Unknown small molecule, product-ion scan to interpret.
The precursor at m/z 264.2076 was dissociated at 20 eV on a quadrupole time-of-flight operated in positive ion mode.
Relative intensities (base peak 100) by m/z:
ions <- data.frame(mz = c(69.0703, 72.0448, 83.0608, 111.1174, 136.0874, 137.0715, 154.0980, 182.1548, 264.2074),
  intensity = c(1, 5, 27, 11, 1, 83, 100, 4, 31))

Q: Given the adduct [M+H]+, what is the neutral mass? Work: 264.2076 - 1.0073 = 263.2003 Da.
Within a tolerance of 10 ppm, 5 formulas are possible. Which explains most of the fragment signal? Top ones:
C15H25N3O +2.1 ppm, 100%
C12H26FN3O2 -2.2 ppm, 7%
C13H30NO2P -4.2 ppm, 7%
C14H30ClNO -4.8 ppm, 0%
C8H22FN9 +8.0 ppm, 17%
The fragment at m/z 182.1548 argues against C8H22FN9, since only C15H25N3O gives a fit, namely C11H20NO+.
Top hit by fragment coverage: C15H25N3O [+2.1 ppm, RDBE 5]
The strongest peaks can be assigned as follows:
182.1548 C11H20NO+, loss of C4H6N2
154.0980 C7H12N3O+, loss of C8H14
137.0715 C7H9N2O+, loss of C8H17N
111.1174 C8H15+, loss of C7H11N3O
83.0608 C4H7N2+, loss of C11H19NO
72.0448 C3H6NO+, loss of C12H20N2
Substructures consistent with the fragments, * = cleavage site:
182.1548 *CCC(=O)NC1(C)CCCCCC1
154.0980 *NC(=O)CCn1cc(C)cn1
137.0715 *C(=O)CCn1cc(C)cn1
111.1174 *C1(C)CCCCCC1
Note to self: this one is Cc1cnn(CCC(=O)NC2(C)CCCCCC2)c1, C15H25N3O.
